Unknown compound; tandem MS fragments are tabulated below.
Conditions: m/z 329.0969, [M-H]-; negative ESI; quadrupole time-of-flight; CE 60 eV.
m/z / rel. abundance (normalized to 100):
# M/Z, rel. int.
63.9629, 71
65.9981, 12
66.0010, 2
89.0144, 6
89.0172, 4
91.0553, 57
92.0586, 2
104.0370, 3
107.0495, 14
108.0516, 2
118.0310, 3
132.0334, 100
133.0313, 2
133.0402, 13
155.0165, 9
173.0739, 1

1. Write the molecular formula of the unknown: C17H18N2O3S
2. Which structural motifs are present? nitrile; benzene ring; pyridine
3. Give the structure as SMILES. c1(C#N)c(C)ccn(CCCS(=O)(=O)c2ccc(C)cc2)c1=O
